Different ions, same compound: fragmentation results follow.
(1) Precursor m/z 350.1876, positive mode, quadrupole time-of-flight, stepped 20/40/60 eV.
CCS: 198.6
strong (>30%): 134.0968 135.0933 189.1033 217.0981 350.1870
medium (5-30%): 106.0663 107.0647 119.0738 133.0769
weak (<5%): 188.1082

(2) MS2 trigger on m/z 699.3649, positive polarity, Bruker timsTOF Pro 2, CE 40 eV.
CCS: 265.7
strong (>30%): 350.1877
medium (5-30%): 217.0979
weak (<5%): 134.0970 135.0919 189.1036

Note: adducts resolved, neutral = 349.1803 from 350.1876 as [M+H]+; 349.1788 from 699.3649 as [2M+H]+.
{"formula": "C21H23N3O2", "fragments": "from the [2M+H]+ precursor, 350.1877 C21H24N3O2+; 217.0979 C12H13N2O2+", "smiles": "c1cc(CC)ccc1N1CC(C(=O)N2CCCc3ncccc32)CC1=O", "name": "1-(4-ethylphenyl)-4-(1,2,3,4-tetrahydro-1,5-naphthyridine-1-carbonyl)pyrrolidin-2-one"}
